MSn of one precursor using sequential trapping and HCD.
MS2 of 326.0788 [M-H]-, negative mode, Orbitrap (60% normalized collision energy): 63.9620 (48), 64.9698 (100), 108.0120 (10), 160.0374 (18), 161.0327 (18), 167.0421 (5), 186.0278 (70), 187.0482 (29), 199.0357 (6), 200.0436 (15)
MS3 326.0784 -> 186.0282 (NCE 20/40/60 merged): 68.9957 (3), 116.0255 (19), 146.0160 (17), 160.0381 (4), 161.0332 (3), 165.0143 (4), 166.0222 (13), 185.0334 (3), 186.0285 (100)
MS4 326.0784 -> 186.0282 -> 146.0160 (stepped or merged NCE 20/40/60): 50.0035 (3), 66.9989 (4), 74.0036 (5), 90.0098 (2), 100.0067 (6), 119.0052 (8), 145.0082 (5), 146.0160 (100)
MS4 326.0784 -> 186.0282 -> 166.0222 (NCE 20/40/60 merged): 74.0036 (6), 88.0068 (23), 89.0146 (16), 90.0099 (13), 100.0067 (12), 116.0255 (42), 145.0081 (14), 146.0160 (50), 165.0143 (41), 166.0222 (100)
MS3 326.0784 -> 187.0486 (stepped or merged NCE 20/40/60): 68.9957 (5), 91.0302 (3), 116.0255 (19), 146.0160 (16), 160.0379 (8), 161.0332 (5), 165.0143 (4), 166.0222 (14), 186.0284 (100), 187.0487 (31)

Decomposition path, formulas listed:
C11H15F3N3O3S- -(C3H9NO3S)-> C8H6F3N2-
1. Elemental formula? C11H16F3N3O3S
2. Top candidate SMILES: CCNS(=O)(=O)c1ccc(C(F)(F)F)nc1NCCOC
